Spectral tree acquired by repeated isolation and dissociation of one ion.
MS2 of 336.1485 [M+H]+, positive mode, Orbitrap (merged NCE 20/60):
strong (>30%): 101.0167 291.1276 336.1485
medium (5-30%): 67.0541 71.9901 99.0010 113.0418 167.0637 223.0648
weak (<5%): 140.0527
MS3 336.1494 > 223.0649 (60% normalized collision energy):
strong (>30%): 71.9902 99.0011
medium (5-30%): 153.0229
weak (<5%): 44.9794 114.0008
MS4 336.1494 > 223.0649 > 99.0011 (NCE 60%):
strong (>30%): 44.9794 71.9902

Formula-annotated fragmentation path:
C15H22N5O2S+ -(C6H11NO)-> C9H11N4OS+
formula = C15H21N5O2S
smiles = NC(=O)C1(O)CCN(c2nn3cc(C4CCCC4)nc3s2)CC1
